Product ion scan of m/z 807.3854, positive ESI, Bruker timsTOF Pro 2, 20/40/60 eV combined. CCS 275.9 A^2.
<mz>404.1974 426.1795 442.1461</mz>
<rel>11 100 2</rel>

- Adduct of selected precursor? [2M+H]+
- Molecular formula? C24H25N3O3
- What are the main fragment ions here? 404.1974 C24H26N3O3+
